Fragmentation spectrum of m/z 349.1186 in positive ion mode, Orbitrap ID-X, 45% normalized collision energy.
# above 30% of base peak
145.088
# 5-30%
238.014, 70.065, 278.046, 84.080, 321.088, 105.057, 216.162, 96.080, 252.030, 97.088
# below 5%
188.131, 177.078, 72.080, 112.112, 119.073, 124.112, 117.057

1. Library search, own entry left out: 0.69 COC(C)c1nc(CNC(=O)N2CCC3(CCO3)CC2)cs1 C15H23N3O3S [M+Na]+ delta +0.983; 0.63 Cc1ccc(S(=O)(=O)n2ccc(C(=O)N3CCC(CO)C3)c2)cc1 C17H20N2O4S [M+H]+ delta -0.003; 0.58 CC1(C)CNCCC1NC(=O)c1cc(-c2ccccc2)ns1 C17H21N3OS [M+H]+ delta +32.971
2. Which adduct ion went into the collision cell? [M+H]+
3. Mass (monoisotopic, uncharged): 348.1119
4. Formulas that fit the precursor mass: C13H22ClN4O3P (-1.4 ppm), C15H19F3N2O2S (-1.8 ppm), C8H19F3N8S2 (-3.7 ppm); 46 CHNOPSFCl formulas within 5 ppm
5. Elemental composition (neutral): C15H19F3N2O2S
6. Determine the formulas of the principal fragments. 278.046 C11H11F3NO2S+; 238.014 C8H7F3NO2S+; 145.088 C10H11N+; 84.080 C5H10N+; 70.065 C4H8N+
7. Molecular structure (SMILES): O=S(=O)(c1ccc(N2CCC(N3CCCC3)C2)cc1)C(F)(F)F
